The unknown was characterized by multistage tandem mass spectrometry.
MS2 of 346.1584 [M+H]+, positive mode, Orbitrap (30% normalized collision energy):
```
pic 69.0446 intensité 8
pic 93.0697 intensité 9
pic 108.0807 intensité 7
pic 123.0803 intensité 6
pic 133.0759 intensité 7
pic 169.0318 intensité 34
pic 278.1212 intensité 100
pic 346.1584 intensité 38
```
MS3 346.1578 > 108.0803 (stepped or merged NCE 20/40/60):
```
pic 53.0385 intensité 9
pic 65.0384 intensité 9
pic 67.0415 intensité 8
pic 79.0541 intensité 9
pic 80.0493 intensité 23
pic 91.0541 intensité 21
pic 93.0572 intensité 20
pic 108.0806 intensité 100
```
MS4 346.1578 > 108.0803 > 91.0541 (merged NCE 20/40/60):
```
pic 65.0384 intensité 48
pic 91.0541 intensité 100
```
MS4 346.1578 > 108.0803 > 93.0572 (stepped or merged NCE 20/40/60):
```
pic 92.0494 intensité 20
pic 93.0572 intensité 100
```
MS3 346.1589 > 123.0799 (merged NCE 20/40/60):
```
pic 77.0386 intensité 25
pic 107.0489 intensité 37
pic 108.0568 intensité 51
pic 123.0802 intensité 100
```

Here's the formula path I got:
C18H24N3O2S+ -(C11H14N2O2S)-> C7H10N+ -(H3N)-> C7H7+
C18H24N3O2S+ -(C11H14N2O2S)-> C7H10N+ -(CH3)-> C6H7N+
FORMULA	C18H23N3O2S
SMILES	Cc1ccc(S(=O)(=O)N2C3CCC2CC(n2ccnc2)C3)c(C)c1
